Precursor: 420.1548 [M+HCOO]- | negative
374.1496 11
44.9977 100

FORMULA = C17H21F4N3O2
FRAGMENTS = 374.1496 C17H20F4N3O2-
SMILES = CC(=O)NCC1CCN(C(=O)NCc2ccc(F)cc2C(F)(F)F)CC1
INSTRUMENT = Orbitrap ID-X
COLLISION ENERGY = NCE 15
